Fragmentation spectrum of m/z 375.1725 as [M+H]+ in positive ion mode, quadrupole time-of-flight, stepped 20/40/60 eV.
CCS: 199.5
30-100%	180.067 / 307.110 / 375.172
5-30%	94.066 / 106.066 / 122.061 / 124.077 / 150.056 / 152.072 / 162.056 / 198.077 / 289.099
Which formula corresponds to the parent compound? C20H23FN2O4
Identify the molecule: N-[4-(cyclopentyloxy)-3-fluorophenyl]-2-(oxan-4-yl)-1,3-oxazole-4-carboxamide
Structure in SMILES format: O=C(Nc1ccc(OC2CCCC2)c(F)c1)c1coc(C2CCOCC2)n1
